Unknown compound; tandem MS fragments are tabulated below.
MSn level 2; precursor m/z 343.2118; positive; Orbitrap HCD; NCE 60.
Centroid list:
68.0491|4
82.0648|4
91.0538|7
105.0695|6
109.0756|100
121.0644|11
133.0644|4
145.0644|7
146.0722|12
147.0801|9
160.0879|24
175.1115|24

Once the [M+H]+ adduct is accounted for, M = 343.2118 - 1.0073 = 342.2045 Da.
The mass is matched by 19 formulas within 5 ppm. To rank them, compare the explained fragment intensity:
C12H23FN10O +1.4 ppm, 100%
C19H26N4O2 -3.1 ppm, 100%
C14H27ClN8 -0.6 ppm, 80%
C15H22N10 +4.8 ppm, 57%
Coverage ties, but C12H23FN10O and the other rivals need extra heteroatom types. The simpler C19H26N4O2 is right (-3.1 ppm; RDBE 9).
Annotated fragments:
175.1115 C12H15O+, loss of C7H12N4O
147.0801 C10H11O+, loss of C9H16N4O
145.0644 C10H9O+, loss of C9H18N4O
133.0644 C9H9O+, loss of C10H18N4O
121.0644 C8H9O+, loss of C11H18N4O
109.0756 C6H9N2+, loss of C13H18N2O2
105.0695 C8H9+, loss of C11H18N4O2
91.0538 C7H7+, loss of C12H20N4O2; benzyl/tropylium
68.0491 C4H6N+, loss of C15H21N3O2
Substructure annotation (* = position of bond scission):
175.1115 *C1CCCc2c(cccc2OC)C1
109.0756 *CCc1cnn(C)c1
Identified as COc1cccc2c1CCCC(NC(=O)NCCc1cnn(C)c1)C2 (molecular formula C19H26N4O2).
Isomers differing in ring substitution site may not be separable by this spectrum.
